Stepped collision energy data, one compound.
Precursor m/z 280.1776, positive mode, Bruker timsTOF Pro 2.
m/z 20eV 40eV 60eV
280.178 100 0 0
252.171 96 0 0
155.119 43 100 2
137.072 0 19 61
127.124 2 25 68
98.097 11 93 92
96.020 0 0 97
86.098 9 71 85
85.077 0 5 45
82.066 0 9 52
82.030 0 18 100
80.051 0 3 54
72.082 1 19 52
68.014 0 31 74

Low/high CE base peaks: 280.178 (C13H22N5O2+) / 82.030 (C4H4NO+).
ADDUCT: [M+H]+
FORMULA: C13H21N5O2
SMILES: CCCN1CCCN(C(=O)c2cnnn2CC)CC1=O
